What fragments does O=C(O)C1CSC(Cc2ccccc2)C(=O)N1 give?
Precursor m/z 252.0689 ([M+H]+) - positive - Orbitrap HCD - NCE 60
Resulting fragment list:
91.054/100 C7H7+,
135.026/57 C8H7S+,
58.995/29 C2H3S+,
120.080/25 C8H10N+,
103.054/20 C8H7+,
119.073/5 C8H9N+,
74.006/5 C2H4NS+,
87.013/4 C3H5NS+
